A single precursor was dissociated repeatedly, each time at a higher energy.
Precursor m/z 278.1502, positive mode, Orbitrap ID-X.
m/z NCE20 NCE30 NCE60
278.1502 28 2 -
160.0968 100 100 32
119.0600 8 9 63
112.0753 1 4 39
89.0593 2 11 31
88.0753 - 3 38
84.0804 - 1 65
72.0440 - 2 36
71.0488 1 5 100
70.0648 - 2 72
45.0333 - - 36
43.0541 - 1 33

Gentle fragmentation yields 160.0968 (C7H14NO3+) as the main ion, while stronger fragmentation makes 71.0488 (C4H7O+) the main ion.
Adduct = [M+H]+
Fragments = 160.0968 C7H14NO3+, 119.0600 C7H7N2+, 112.0753 C6H10NO+, 88.0753 C4H10NO+, 84.0804 C5H10N+, 72.0440 C3H6NO+, 71.0488 C4H7O+, 70.0648 C4H8N+
Formula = C14H19N3O3
Smiles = C(C)(O)C(=O)NC(C)(CO)Cn1cnc2ccccc21
